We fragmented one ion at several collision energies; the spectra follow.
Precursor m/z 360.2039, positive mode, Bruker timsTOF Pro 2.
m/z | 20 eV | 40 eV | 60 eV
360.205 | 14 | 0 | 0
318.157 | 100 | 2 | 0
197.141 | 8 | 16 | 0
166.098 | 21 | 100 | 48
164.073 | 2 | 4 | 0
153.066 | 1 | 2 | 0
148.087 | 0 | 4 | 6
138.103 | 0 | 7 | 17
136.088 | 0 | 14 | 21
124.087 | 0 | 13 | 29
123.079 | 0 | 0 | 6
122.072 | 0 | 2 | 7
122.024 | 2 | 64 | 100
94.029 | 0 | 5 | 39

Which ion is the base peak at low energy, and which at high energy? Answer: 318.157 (C15H20N5O3+) and 122.024 (C6H4NO2+), respectively.
Q: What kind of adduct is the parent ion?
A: [M+H]+
Q: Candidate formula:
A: C18H25N5O3
Q: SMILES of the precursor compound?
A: Cc1n[nH]c(C2CCOC2CN(C)C(=O)c2cccnc2OC(C)C)n1
